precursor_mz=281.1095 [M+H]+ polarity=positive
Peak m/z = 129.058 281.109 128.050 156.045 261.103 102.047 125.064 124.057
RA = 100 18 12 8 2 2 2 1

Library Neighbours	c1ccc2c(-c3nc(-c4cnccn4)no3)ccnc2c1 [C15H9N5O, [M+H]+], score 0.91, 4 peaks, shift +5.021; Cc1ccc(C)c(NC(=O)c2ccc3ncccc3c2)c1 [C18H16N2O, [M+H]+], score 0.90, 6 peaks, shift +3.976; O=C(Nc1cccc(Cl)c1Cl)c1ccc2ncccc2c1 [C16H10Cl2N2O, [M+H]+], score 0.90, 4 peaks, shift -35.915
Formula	C17H13FN2O
Smiles	Cc1ccc(F)c(NC(=O)c2ccc3ncccc3c2)c1
Name	N-(2-fluoro-5-methylphenyl)quinoline-6-carboxamide
Instrument	Bruker timsTOF Pro 2
Collision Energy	40 eV
Ccs	171.5
